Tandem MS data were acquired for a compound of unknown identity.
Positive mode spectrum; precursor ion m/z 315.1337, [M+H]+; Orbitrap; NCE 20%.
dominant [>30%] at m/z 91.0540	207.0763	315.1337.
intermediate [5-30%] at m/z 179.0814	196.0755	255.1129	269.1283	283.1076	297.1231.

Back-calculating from [M+H]+, 315.1337 - 1.0073 yields a neutral mass of 314.1264 Da.
Filtering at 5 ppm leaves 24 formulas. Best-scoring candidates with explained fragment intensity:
C17H18N2O4 -0.7 ppm, 100%
C12H19ClN6O2 +2.0 ppm, 83%
C11H19N6O3P +2.5 ppm, 80%
C10H15FN8O3 +4.2 ppm, 80%
Result: C17H18N2O4 explains the most MS/MS signal at -0.7 ppm, RDBE 10.
Peak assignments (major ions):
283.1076 C16H15N2O3+, loss of methanol (CH4O)
269.1283 C16H17N2O2+, loss of formic acid (or H2O + CO) (CH2O2)
207.0763 C10H11N2O3+, loss of C7H8O
179.0814 C9H11N2O2+, loss of C8H8O2
91.0540 C7H7+, loss of C10H12N2O4; benzyl/tropylium
Cleaved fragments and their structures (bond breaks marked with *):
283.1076 *C(=O)C(=Cc1cnc(C)n1Cc1ccccc1)CC(=O)O
269.1283 *CC(=Cc1cnc(C)n1Cc1ccccc1)C(=O)OC
91.0540 *Cc1ccccc1
We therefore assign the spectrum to COC(=O)C(=Cc1cnc(C)n1Cc1ccccc1)CC(=O)O, a compound of formula C17H18N2O4.
